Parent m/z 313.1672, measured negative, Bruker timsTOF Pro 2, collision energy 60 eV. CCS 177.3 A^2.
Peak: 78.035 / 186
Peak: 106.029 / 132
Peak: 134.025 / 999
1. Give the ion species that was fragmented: [M-H]-
2. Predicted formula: C17H22N4O2
3. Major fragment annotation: 134.025 C7H4NO2-, 106.029 C6H4NO-, 78.035 C5H4N-
4. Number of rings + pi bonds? 9
5. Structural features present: amide, benzene ring
6. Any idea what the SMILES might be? c1cc(OCc2nnc(C3CC3)n2C)ccc1NC(=O)C(C)C
